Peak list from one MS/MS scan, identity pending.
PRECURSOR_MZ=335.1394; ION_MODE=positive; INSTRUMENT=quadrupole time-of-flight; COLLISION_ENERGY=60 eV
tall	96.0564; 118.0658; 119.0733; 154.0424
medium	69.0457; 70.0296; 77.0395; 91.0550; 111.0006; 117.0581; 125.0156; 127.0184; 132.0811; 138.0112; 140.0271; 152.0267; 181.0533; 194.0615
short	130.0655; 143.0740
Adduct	[M+H]+
Formula	C15H19ClN6O
Smiles	Cn1cnc(CNC(=O)N2CCN(c3ccccc3Cl)CC2)n1
